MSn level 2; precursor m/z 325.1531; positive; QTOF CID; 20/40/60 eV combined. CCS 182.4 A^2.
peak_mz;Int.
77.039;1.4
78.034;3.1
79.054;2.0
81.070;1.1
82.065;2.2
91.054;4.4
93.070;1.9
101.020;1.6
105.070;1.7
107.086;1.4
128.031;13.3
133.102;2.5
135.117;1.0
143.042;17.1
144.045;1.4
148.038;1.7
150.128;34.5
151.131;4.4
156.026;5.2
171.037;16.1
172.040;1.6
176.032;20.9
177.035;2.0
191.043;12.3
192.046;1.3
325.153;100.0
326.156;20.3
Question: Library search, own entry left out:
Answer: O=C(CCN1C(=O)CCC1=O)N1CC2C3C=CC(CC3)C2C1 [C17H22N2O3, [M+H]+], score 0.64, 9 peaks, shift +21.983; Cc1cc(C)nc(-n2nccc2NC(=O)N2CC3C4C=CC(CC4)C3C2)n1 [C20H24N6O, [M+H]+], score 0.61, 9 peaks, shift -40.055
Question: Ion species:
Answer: [M+H]+
Question: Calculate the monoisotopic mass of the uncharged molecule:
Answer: 324.1449
Question: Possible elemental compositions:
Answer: C17H19F3N2O (+2.7 ppm), C19H20N2O3 (-4.8 ppm), C20H18F2N2 (+6.2 ppm), C14H20N4O5 (+7.6 ppm), C14H23F3N2OS (-7.7 ppm); 41 CHNOPSFCl formulas within 10 ppm
Question: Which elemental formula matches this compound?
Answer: C17H19F3N2O
Question: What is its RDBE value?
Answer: 8
Question: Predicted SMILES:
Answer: O=C(NC1CC2CC1C1CCCC21)c1ccc(C(F)(F)F)nc1
